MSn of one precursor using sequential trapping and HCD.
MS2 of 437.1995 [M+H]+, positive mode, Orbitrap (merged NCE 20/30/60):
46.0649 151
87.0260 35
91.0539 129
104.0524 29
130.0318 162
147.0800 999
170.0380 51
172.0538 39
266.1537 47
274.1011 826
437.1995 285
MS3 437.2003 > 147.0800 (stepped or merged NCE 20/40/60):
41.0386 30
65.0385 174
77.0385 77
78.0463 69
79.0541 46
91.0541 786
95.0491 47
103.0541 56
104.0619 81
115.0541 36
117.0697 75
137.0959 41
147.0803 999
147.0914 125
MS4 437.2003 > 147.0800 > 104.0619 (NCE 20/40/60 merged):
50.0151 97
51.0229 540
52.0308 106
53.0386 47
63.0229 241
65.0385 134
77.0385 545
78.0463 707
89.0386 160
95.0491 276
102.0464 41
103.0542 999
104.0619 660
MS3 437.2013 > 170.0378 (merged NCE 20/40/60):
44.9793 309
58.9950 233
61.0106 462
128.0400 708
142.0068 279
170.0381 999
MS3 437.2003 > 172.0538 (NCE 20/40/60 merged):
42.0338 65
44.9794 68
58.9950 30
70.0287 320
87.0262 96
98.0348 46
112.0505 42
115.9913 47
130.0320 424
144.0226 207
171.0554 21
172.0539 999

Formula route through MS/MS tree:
C24H29N4O2S+ -(C14H18N4OS)-> C10H11O+ -(C2H3O)-> C8H8+
C24H29N4O2S+ -(C18H21NO)-> C6H8N3OS+
C24H29N4O2S+ -(C18H19NO)-> C6H10N3OS+
{"formula": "C24H28N4O2S", "smiles": "CC(C)c1ccc(C(=O)NC(Cc2ccccc2)c2nnc(N3CCSCC3)o2)cc1"}
